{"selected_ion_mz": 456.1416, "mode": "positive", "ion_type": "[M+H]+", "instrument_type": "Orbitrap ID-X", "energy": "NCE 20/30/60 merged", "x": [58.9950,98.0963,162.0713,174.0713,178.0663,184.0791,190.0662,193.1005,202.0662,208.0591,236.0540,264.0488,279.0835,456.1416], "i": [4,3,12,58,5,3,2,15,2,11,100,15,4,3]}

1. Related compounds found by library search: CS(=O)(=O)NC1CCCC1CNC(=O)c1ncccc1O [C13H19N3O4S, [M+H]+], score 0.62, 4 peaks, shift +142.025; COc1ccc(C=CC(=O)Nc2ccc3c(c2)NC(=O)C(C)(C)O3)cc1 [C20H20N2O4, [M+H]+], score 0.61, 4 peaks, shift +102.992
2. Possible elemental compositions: C23H23ClFN5S (-0.8 ppm), C20H26FN3O4S2 (-1.2 ppm), C15H29F3NO7PS (-2.5 ppm), C13H24F3N3O11 (-4.3 ppm); 131 CHNOPSFCl formulas within 5 ppm
3. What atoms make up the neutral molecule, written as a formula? C20H26FN3O4S2
4. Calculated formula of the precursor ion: C20H27FN3O4S2+
5. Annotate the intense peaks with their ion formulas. 236.0540 C12H11FNOS+, 193.1005 C7H17N2O2S+, 174.0713 C11H9FN+
6. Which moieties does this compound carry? amide; lactam; sulfonamide; thioether; benzene ring; piperidine; aryl fluoride
7. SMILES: CS(=O)(=O)NCC1CCCCN1C(=O)C1CSC2(c3ccc(F)cc3)CCC(=O)N12
